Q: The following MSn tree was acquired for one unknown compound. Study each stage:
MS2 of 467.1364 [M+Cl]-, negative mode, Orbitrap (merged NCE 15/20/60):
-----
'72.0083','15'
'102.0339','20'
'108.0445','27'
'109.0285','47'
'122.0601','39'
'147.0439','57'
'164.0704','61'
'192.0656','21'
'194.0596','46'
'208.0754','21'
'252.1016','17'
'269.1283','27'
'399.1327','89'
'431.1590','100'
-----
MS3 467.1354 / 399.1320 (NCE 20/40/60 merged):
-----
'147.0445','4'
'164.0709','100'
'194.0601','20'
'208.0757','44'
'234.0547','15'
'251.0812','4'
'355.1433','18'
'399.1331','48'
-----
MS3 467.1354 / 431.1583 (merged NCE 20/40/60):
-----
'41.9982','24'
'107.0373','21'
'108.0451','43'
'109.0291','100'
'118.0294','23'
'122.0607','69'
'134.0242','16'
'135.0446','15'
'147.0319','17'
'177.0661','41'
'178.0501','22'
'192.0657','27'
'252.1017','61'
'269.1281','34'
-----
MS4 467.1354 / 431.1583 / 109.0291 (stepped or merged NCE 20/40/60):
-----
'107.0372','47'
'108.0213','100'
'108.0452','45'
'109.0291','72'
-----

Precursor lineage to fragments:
C25H24ClN2O5-, minus CH5ClO gives C24H19N2O4-
C25H24ClN2O5-, minus ClH gives C25H23N2O5-, minus C19H18N2O3 gives C6H5O2-
- What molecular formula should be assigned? C25H24N2O5
- Give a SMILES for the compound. COc1cccc(NC(=O)C(Cc2ccccc2)NC(=O)C2COc3ccccc3O2)c1
- Molecule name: EiM08-08788
